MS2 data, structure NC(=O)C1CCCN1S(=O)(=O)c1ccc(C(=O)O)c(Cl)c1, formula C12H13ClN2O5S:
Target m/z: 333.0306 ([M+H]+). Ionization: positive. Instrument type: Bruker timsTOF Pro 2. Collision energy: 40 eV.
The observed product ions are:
# mid-size peaks (5–30 %)
218.9535 [C7H4ClO4S+] 288.0088 [C11H11ClNO4S+]
# big peaks (> 30 %)
99.0004 154.9893 [C7H4ClO2+]
CCS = 181.2
